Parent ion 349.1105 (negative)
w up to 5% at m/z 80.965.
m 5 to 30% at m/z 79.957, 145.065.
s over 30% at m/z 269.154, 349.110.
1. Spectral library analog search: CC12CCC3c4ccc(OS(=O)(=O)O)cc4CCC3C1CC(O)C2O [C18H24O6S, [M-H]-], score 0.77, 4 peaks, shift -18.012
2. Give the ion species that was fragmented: [M-H]-
3. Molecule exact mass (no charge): 350.1188
4. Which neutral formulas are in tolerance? C16H24F2O2S2 (-2.3 ppm), C18H22O5S (-2.9 ppm), C12H21F3O8 (-3.1 ppm), C10H24ClFN4O4S (-3.7 ppm); 48 CHNOPSFCl formulas within 5 ppm
5. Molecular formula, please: C18H22O5S
6. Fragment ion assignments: 269.154 C18H21O2-; 145.065 C10H9O-; 79.957 O3S-
7. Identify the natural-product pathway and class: Terpenoids > Steroids
8. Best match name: Estrone sulfate
9. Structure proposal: CC12CCC3c4ccc(OS(=O)(=O)O)cc4CCC3C1CCC2=O
10. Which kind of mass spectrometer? Orbitrap ID-X
11. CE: NCE 20/45/60 merged
